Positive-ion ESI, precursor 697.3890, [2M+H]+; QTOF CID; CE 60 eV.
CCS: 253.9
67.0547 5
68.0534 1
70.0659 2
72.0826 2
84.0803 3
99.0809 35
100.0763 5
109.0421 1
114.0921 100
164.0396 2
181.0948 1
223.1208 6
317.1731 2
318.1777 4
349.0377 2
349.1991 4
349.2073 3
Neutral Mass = 348.1910
Formula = C16H24N6O3
Smiles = COC1(c2noc(-c3cn(CCN4CCOCC4)nn3)n2)CCCC1
